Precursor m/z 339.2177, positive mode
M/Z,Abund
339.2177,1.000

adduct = [M+H]+
formula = C20H26N4O
smiles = Cc1cccc(N2CCN(C(=O)C3CCc4cncn4C3)CC2)c1C
name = 1-(2,3-dimethylphenyl)-4-{5H,6H,7H,8H-imidazo[1,5-a]pyridine-6-carbonyl}piperazine
instrument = Orbitrap ID-X
collision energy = NCE 20%
